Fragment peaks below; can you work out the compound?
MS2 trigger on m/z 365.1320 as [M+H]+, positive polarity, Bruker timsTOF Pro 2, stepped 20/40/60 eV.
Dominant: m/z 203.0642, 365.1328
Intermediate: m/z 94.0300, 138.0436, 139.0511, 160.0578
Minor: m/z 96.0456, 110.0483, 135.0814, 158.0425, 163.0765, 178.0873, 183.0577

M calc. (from [M+H]+): 365.1320 - 1.0073 = 364.1247 Da
Tolerance 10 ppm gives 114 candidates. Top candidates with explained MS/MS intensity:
C15H19F3N2O5 +0.3 ppm, 100%
C13H16N8O5 +1.0 ppm, 100%
C10H17FN8O6 -2.2 ppm, 100%
C12H20F4N2O6 -2.8 ppm, 100%
C18H18F2N2O4 +3.5 ppm, 100%
In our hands C18H18F2N2O4 and C13H16N8O5 covered the product ions equally; we went with C18H18F2N2O4 (+3.5 ppm, RDBE 10).
Fragment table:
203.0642 C8H9F2N2O2+, loss of C10H10O2
160.0578 C7H8F2NO+, loss of C11H11NO3
158.0425 C7H6F2NO+, loss of C11H13NO3
Final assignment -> 5-(2,2-difluoroethoxy)-N-[(4S)-6-methoxy-3,4-dihydro-2H-1-benzopyran-4-yl]pyridine-3-carboxamide, C18H18F2N2O4, COc1ccc2c(c1)C(NC(=O)c1cncc(OCC(F)F)c1)CCO2
